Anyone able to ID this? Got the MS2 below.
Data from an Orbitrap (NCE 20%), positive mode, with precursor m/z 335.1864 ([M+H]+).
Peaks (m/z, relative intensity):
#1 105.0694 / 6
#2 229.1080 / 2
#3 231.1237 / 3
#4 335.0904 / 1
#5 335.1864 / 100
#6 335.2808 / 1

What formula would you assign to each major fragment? 105.0694 C8H9+. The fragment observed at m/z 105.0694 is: C8H9+. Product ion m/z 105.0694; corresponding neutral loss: C12H14N4O. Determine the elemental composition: C20H22N4O. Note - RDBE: 12. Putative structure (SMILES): Cc1ccc(CNc2nnc(N3CCOCC3)c3ccccc23)cc1. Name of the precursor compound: N-[(4-METHYLPHENYL)METHYL]-4-(MORPHOLIN-4-YL)PHTHALAZIN-1-AMINE.
